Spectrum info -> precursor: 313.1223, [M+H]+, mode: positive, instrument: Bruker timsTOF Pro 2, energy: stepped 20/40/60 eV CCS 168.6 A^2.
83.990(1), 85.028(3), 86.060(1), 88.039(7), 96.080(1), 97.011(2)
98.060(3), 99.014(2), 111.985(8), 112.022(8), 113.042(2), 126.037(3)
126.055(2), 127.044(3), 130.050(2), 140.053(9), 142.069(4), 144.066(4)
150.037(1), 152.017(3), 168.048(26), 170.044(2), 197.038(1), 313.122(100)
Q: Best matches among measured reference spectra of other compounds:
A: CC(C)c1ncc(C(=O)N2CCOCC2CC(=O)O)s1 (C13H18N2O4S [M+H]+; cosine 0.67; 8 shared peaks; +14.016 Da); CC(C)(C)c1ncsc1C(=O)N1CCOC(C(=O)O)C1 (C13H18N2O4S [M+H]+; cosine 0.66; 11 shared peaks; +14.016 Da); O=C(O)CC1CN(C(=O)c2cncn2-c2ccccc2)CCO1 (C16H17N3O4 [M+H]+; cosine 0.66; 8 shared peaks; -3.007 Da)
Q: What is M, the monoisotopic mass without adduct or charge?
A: 312.1144
Q: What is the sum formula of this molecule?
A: C14H20N2O4S
Q: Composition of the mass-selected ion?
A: C14H21N2O4S+
Q: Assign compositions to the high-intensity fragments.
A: 168.048 C8H10NOS+, 152.017 C7H6NOS+, 144.066 C6H10NO3+, 142.069 C7H12NS+, 140.053 C7H10NS+, 111.985 C4H2NOS+, 88.039 C3H6NO2+, 85.028 C4H5O2+
Q: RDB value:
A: 6
Q: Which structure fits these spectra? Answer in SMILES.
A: CC(C)(C)c1ncsc1C(=O)N1CCOC(CC(=O)O)C1
